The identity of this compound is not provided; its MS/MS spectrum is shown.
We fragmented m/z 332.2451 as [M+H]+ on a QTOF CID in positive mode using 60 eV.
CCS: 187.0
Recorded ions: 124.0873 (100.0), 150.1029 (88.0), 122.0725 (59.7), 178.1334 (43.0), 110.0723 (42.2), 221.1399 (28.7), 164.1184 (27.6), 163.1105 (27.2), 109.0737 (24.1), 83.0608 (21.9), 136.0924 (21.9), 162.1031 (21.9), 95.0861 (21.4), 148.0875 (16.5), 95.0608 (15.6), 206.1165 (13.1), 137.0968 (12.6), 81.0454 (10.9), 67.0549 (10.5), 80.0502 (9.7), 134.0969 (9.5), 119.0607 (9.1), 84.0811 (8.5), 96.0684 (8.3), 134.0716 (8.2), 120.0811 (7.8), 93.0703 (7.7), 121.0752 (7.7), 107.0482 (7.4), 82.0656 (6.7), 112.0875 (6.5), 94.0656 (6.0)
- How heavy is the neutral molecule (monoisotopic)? 331.2372
- Formula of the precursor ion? C18H30N5O+
- Note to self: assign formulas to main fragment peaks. 178.1334 C10H16N3+, 150.1029 C8H12N3+, 124.0873 C6H10N3+, 122.0725 C6H8N3+, 110.0723 C5H8N3+
- Calculated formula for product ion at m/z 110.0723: C5H8N3+
- Which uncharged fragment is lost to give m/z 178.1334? C8H14N2O
- Deduce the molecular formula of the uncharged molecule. C18H29N5O
- Double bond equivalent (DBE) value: 7
- Which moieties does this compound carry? urea, piperidine, pyrazole
- Structure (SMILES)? Cc1cc(N2CCCC(NC(=O)NCC3=CCCCC3)C2)n(C)n1
